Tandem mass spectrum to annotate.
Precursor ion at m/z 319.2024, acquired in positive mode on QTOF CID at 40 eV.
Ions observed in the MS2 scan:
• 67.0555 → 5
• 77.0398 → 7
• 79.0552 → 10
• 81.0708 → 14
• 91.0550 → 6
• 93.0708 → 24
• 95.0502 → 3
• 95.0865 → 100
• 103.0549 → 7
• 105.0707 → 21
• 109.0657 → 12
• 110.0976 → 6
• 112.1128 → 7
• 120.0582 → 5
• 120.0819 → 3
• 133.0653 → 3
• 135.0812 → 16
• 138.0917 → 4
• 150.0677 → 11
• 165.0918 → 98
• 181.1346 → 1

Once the [M+H]+ adduct is accounted for, M = 319.2024 - 1.0073 = 318.1951 Da.
Against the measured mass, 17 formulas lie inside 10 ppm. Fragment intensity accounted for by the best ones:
C11H26N8OS +0.3 ppm, 95%
C18H26N2O3 +2.5 ppm, 100%
C12H27N6O2P +5.7 ppm, 95%
With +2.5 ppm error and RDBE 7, C18H26N2O3 fits the fragments better than the alternatives.
Subformula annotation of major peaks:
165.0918 C10H13O2+, loss of C8H14N2O
150.0677 C9H10O2+, loss of C9H17N2O
135.0812 C9H11O+, loss of C9H16N2O2
109.0657 C7H9O+, loss of C11H18N2O2
105.0707 C8H9+, loss of C10H18N2O3
95.0865 C7H11+, loss of C11H16N2O3
93.0708 C7H9+, loss of C11H18N2O3
81.0708 C6H9+, loss of C12H18N2O3
79.0552 C6H7+, loss of C12H20N2O3
Proposed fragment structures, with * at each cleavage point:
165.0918 *CCc1ccc(OC)cc1OC
150.0677 *Cc1ccc(OC)cc1OC
95.0865 *CCC1(C*)CCC1
93.0708 *CCC1(C*)CCC1
Record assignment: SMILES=COc1ccc(CCNC(=O)N2CCC3(CCC3)C2)c(OC)c1; formula=C18H26N2O3
